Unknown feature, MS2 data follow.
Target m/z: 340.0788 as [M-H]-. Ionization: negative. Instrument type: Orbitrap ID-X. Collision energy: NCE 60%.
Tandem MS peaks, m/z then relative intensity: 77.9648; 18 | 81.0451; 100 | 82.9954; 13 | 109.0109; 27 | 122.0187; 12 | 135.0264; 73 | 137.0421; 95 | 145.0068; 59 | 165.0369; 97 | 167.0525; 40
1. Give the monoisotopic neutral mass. 341.0868
2. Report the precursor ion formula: C14H18N3O3S2-
3. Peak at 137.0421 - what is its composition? C8H9S-
4. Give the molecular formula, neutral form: C14H19N3O3S2
5. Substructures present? sulfonamide; thiophene; pyrazole
6. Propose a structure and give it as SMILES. c1csc(C2(CNS(=O)(=O)c3cnn(C)c3)CCOCC2)c1
